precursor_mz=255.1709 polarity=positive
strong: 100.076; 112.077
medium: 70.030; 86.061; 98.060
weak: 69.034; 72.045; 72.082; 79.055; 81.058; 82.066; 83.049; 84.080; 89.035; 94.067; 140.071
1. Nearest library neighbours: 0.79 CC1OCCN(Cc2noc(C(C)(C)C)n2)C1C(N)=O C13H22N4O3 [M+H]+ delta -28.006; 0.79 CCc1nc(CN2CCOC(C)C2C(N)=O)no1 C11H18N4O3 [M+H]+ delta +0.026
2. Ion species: [M+H]+
3. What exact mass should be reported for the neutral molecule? 254.1630
4. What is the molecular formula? C13H22N2O3
5. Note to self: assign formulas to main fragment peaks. 140.071 C7H10NO2+; 112.077 C6H10NO+; 100.076 C5H10NO+; 98.060 C5H8NO+; 86.061 C4H8NO+; 84.080 C5H10N+; 70.030 C3H4NO+
6. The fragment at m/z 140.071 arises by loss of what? C6H13NO
7. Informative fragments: 100.076 = methylene-morpholinium
8. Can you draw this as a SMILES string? O=C(CCCC(=O)N1CCOCC1C1CC1)NC
9. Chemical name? 5-(3-cyclopropylmorpholin-4-yl)-N-methyl-5-oxopentanamide
10. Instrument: Bruker timsTOF Pro 2
11. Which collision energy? 60 eV
12. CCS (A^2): 158.3
